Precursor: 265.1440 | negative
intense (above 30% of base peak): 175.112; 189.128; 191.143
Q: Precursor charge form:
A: [M-H]-
Q: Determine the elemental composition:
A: C15H22O4
Q: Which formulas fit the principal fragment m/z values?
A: 191.143 C13H19O-, 189.128 C13H17O-, 175.112 C12H15O-
Q: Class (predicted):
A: Diterpenoids
Q: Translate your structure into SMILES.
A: CC1C(=O)CC2C3CCC(C(=O)O)C12CC3(C)CO
Q: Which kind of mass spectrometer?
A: Orbitrap ID-X
Q: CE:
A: 60% (normalized)
